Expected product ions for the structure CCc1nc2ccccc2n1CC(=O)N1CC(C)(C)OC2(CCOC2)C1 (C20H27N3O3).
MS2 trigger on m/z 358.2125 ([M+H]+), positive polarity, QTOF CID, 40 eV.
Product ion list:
83.049	7 <C5H7O+>
84.081	5 <C5H10N+>
98.097	9 <C6H12N+>
159.092	27 <C10H11N2+>
170.118	5 <C9H16NO2+>
184.134	20 <C10H18NO2+>
187.087	13 <C11H11N2O+>
358.213	100 <C20H28N3O3+>
Ion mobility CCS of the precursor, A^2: 187.7
